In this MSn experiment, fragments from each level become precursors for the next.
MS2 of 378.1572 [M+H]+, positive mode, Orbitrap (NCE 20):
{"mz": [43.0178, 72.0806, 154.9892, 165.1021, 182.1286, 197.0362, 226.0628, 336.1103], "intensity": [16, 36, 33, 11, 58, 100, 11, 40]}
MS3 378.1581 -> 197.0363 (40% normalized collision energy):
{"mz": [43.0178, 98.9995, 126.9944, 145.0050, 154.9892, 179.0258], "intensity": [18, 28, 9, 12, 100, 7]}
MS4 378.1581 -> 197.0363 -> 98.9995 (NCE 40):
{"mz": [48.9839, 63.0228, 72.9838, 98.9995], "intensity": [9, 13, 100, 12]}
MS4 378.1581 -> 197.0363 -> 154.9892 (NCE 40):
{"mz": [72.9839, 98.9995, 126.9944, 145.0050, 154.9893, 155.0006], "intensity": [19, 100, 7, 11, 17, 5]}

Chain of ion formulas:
C19H25ClN3O3+ -(C9H15N3O)-> C10H10ClO2+ -(C5H6O2)-> C5H4Cl+
C19H25ClN3O3+ -(C9H15N3O)-> C10H10ClO2+ -(C3H6)-> C7H4ClO2+
What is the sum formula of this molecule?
C19H24ClN3O3
Output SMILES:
CC(C)Oc1ccc(Cl)cc1C(=O)NC(c1nc(C2CC2)no1)C(C)C
